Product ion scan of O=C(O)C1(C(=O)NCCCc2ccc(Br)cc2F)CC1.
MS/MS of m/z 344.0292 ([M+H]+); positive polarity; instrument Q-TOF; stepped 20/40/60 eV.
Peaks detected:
326.0190 = 100 <C14H14BrFNO2+>, 186.9558 = 87 <C7H5BrF+>, 134.0532 = 26 <C9H7F+>, 344.0300 = 25 <C14H16BrFNO3+>, 212.9717 = 19 <C9H7BrF+>, 97.0289 = 14 <C5H5O2+>, 113.0239 = 12 <C5H5O3+>, 95.0134 = 10, 69.0344 = 7 <C4H5O+>, 108.0374 = 6 <C7H5F+>, 114.0554 = 5 <C5H8NO2+>
